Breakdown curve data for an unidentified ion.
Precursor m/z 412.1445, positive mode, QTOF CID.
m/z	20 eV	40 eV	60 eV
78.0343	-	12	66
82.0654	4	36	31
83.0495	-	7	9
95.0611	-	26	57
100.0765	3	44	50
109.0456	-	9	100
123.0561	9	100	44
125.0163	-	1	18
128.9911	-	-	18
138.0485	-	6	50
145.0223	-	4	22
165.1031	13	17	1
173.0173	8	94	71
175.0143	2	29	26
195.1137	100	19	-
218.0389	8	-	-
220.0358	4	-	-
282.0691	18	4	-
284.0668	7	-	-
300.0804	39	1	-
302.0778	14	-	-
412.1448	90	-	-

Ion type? [M+H]+. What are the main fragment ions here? 300.0804 C14H16ClFNO3+; 282.0691 C14H14ClFNO2+; 173.0173 C8H7ClFO+; 145.0223 C7H7ClF+; 128.9911 C6H3ClF+; 109.0456 C7H6F+; 100.0765 C5H10NO+; 82.0654 C5H8N+. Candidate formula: C19H23ClFN3O4. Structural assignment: c1(F)ccc(OC(C)C(=O)NC2(c3nc(C(C)C)no3)CCOCC2)c(Cl)c1.
